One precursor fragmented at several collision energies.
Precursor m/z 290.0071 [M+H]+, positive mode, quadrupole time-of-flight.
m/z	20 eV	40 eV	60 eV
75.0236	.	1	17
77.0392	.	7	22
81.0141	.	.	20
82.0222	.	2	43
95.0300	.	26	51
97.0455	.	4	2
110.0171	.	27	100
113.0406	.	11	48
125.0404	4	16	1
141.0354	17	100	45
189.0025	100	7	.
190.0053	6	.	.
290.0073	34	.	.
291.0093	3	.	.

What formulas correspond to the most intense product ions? 189.0025 C7H6FO3S+, 125.0404 C7H6FO+, 113.0406 C6H6FO+, 95.0300 C6H4F+, 82.0222 C5H3F+, 81.0141 C5H2F+. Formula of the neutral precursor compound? C9H8FN3O3S2. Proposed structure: COc1ccc(S(=O)(=O)Nc2nncs2)c(F)c1.
